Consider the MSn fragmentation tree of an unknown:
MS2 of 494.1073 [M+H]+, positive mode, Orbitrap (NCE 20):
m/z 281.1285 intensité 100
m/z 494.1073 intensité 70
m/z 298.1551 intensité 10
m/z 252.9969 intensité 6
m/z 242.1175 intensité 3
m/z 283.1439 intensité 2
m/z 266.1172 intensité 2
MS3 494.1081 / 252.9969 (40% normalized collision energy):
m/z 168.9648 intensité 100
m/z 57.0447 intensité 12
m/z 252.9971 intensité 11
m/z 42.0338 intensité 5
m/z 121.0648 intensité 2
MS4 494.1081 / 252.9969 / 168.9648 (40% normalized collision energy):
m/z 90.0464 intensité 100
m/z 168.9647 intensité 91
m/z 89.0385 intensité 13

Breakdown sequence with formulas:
C25H25BrN3O3+, minus C15H15NO2 gives C10H10BrN2O+, minus C3H4N2O gives C7H6Br+
What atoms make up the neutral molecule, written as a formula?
C25H24BrN3O3
Common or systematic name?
N-(4-{N-[(4-bromophenyl)acetyl]ethanehydrazonoyl}phenyl)-2-(4-methoxyphenyl)acetamide
What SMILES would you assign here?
c1(CC(=O)Nc2ccc(C(C)=NNC(=O)Cc3ccc(Br)cc3)cc2)ccc(OC)cc1
